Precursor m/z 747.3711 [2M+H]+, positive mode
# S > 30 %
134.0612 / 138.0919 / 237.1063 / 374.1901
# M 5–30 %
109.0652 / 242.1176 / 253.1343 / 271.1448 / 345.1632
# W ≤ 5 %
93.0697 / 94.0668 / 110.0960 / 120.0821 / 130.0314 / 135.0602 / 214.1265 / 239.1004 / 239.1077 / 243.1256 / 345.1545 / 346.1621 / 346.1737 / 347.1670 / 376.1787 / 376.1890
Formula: C20H27N3O2S
Fragments: 345.1632 C19H25N2O2S+; 271.1448 C16H19N2O2+; 253.1343 C16H17N2O+; 242.1176 C15H16NO2+; 237.1063 C12H17N2OS+; 138.0919 C8H12NO+; 134.0612 C8H8NO+; 109.0652 C7H9O+
Groups: amide; secondary amine; thioether; benzene ring; piperidine
Smiles: Cc1c(NC(=O)C2CC23CCNCC3)cccc1C(=O)N1CCSCC1
Instrument: Bruker timsTOF Pro 2
Collision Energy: 60 eV
Ccs: 279.5
